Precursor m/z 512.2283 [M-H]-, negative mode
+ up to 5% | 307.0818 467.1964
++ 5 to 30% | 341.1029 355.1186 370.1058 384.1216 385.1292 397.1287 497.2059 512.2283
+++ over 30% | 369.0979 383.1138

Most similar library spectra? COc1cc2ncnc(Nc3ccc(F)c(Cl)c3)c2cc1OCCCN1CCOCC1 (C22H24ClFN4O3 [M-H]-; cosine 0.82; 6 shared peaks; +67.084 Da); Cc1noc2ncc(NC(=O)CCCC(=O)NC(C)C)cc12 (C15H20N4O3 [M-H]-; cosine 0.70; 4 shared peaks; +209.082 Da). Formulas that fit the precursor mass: C23H35F4NO7 (+1.2 ppm), C25H36FNO9 (-3.6 ppm), C29H31N5O4 (-4.0 ppm); 119 CHNOPSFCl formulas within 5 ppm. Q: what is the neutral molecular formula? C29H31N5O4. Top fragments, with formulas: 397.1287 C23H17N4O3-, 385.1292 C22H17N4O3-, 383.1138 C22H15N4O3-, 369.0979 C21H13N4O3-, 341.1029 C20H13N4O2-. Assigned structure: COc1cc2c(Nc3ccc(NC(=O)c4ccccc4)cc3)ncnc2cc1OCCCN1CCOCC1. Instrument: Orbitrap ID-X. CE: NCE 45%.
